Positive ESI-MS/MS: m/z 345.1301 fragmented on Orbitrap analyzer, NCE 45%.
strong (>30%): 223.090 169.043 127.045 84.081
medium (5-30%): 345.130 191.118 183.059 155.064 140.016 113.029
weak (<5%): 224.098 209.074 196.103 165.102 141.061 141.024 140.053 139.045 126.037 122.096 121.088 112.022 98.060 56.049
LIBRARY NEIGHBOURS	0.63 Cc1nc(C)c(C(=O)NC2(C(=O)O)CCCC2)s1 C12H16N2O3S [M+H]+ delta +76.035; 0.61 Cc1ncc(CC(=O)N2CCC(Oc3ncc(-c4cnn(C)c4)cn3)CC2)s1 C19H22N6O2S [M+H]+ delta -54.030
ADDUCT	[M+H]+
NEUTRAL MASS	344.1228
FORMULA	C15H24N2O3S2
SMILES	Cc1nc(C)c(C(=O)N2CCC(S(=O)(=O)CC(C)C)CC2)s1
